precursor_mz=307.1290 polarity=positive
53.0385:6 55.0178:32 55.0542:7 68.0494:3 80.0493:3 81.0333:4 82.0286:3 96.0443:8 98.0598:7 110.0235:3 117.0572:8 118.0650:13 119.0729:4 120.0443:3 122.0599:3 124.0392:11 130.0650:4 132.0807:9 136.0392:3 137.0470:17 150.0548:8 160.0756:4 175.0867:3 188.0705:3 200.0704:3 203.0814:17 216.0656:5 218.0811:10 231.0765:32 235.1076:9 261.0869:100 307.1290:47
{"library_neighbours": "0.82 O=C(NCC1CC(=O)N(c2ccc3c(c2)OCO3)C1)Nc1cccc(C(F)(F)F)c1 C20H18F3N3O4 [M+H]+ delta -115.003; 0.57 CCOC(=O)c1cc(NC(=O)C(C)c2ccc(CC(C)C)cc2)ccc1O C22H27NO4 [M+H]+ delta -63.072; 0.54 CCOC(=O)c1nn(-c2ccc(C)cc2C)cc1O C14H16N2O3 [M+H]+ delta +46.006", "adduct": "[M+H]+", "neutral_mass": "306.1216", "formula": "C15H18N2O5", "precursor_ion": "C15H19N2O5+", "fragments": "261.0869 C13H13N2O4+; 231.0765 C12H11N2O3+; 203.0814 C11H11N2O2+; 137.0470 C7H7NO2+; 55.0178 C3H3O+", "groups": "lactam, carbamate, benzene ring", "smiles": "CCOC(=O)NCC1CC(=O)N(c2ccc3c(c2)OCO3)C1", "instrument": "Orbitrap ID-X, MSn scans merged into one pseudo-MS2", "collision_energy": "stepped or merged NCE 20/30/40/60"}
